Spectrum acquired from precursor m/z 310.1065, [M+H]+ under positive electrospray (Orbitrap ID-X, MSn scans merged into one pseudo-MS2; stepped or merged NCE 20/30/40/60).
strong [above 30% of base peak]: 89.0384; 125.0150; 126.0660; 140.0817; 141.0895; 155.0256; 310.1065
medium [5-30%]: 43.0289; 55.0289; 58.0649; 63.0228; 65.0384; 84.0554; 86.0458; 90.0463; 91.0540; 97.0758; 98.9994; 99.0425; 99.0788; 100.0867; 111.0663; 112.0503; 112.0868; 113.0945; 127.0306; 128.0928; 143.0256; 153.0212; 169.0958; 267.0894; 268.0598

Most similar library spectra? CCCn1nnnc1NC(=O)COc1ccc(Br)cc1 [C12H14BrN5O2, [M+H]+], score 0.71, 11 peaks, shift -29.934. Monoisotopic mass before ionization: 309.0993. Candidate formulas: C13H16ClN5O2 (-0.1 ppm), C8H13F2N7O4 (-1.6 ppm), C10H20Cl2F3N3 (+1.9 ppm), C12H24NO2PS2 (+2.0 ppm); 25 CHNOPSFCl formulas within 5 ppm. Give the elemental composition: C13H16ClN5O2. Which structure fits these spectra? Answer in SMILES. CCCn1nnnc1NC(=O)COc1ccc(Cl)cc1C.
